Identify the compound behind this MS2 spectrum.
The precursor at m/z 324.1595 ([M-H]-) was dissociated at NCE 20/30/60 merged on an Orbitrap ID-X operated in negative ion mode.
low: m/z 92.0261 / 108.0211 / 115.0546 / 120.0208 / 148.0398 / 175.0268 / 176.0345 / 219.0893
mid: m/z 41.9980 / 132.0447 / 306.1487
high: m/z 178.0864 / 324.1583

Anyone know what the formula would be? C20H23NO3. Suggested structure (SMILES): CC(C)Oc1ccc(C(=O)NCC2(O)Cc3ccccc3C2)cc1.
